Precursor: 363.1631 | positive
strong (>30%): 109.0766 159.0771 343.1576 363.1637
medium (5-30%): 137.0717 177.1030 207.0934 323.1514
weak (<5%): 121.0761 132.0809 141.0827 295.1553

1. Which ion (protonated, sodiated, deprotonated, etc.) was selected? [M+H]+
2. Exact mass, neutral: 362.1554
3. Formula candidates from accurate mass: C18H20F2N4O2 (+1.1 ppm), C15H24ClF5N2 (+2.8 ppm), C13H20F6N4O (+4.7 ppm); 78 CHNOPSFCl formulas within 10 ppm
4. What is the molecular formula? C18H20F2N4O2
5. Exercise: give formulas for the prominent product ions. 343.1576 C18H20FN4O2+, 323.1514 C18H19N4O2+, 295.1553 C17H19N4O+, 132.0809 C9H10N+, 121.0761 C7H9N2+
6. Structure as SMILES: Cc1nn(C(F)F)c(C)c1CC(=O)Nc1ccc2c(c1)CCCC(=O)N2
7. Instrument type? Bruker timsTOF Pro 2
8. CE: 20/40/60 eV combined
9. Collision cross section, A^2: 195.8
